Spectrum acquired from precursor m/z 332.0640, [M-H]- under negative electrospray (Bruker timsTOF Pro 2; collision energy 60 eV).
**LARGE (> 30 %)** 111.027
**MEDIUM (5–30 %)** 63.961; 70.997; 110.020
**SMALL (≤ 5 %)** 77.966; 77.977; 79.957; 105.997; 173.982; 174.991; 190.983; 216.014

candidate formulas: C13H19NO5S2 (+2.4 ppm), C17H11N5OS (+8.5 ppm), C10H15N5O6S (-9.1 ppm); 82 CHNOPSFCl formulas within 10 ppm
formula: C13H19NO5S2
fragments: 111.027 C6H7S-; 110.020 C6H6S-; 79.957 O3S-; 77.977 CH2O2S-; 63.961 O2S-
groups: carboxylic acid, sulfonamide, morpholine, thiophene
name: 4-[(3,5-dimethylthiophen-2-yl)sulfonyl]-6,6-dimethylmorpholine-3-carboxylic acid
smiles: Cc1cc(C)c(S(=O)(=O)N2CC(C)(C)OCC2C(=O)O)s1
